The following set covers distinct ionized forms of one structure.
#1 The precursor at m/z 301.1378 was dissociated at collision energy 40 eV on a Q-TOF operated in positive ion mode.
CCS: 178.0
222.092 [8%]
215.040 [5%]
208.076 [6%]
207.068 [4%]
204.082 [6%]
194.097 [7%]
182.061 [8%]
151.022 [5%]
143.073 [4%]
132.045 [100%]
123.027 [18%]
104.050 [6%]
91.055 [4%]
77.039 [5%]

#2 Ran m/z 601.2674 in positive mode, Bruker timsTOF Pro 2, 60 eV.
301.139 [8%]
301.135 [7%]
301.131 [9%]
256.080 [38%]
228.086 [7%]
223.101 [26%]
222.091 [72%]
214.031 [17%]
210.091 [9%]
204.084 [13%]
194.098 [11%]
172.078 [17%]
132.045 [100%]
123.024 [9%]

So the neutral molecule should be 300.1305 from 301.1378 as [M+H]+, 300.1301 from 601.2674 as [2M+H]+.
Neutral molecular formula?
C17H20N2OS
Which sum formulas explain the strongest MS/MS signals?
from the [2M+H]+ precursor, 301.135 C17H21N2OS+; 256.080 C15H14NOS+; 214.031 C12H8NOS+; 132.045 C8H6NO+
Annotated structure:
CN(C)Cc1cccc(NC(=O)c2sccc2C2CC2)c1
